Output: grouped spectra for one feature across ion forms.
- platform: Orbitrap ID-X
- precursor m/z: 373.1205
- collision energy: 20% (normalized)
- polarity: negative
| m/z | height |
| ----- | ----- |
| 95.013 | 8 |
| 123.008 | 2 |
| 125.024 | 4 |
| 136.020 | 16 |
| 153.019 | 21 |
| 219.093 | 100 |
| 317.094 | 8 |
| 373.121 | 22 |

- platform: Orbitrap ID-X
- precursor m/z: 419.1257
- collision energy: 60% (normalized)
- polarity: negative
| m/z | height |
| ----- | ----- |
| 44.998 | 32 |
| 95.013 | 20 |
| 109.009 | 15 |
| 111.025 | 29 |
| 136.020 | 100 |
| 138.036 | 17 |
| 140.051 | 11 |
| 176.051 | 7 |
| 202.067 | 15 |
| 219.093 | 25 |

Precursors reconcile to 374.1278 from 373.1205 as [M-H]-, 374.1275 from 419.1257 as [M+HCOO]-.
Candidate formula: C19H19FN2O5
Assign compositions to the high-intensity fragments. from the [M-H]- precursor, 317.094 C16H14FN2O4-; 153.019 C7H5O4-; 125.024 C6H5O3-; 95.013 C5H3O2-
Inferred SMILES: O=c1cc(CO)oc(CN2CCC(c3noc4cc(F)ccc34)CC2)c1O
